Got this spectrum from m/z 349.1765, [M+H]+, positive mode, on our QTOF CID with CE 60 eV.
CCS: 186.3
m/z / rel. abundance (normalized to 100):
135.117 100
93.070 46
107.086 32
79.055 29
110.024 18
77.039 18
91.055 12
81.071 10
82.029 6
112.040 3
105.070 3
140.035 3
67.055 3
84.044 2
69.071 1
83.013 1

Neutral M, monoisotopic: 348.1685. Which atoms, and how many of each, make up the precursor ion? C18H25N2O5+. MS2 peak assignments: 135.117 C10H15+, 107.086 C8H11+, 93.070 C7H9+. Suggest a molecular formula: C18H24N2O5. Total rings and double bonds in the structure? 8. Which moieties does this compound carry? ester; amide; methoxy. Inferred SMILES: COC(=O)c1ncoc1COCC(=O)NC12CC3CC(CC(C3)C1)C2. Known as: methyl 5-({[(adamantan-1-yl)carbamoyl]methoxy}methyl)-1,3-oxazole-4-carboxylate.
